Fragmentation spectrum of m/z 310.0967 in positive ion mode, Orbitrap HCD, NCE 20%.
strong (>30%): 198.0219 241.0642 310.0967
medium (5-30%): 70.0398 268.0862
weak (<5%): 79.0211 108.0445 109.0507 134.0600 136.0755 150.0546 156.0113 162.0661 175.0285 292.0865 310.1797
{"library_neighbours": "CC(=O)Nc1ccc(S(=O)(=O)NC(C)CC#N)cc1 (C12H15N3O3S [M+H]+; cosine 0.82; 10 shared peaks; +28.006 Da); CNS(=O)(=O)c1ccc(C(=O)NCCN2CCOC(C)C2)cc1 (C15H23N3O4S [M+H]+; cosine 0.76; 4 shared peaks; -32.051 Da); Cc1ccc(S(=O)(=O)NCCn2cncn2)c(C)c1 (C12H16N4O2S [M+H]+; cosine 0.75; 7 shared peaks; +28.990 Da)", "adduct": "[M+H]+", "neutral_mass": "309.0896", "formula": "C12H15N5O3S", "precursor_ion": "C12H16N5O3S+", "smiles": "C(CNS(=O)(=O)c1ccc(NC(C)=O)cc1)n1cncn1"}
